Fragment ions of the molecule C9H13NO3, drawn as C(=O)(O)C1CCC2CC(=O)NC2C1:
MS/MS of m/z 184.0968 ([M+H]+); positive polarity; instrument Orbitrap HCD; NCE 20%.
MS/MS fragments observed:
>30%	138.091 [C8H12NO+]; 166.086 [C9H12NO2+]; 184.097 [C9H14NO3+]
5-30%	95.085 [C7H11+]
<5%	60.044 [C2H6NO+]; 93.070 [C7H9+]; 96.081 [C6H10N+]; 121.065 [C8H9O+]
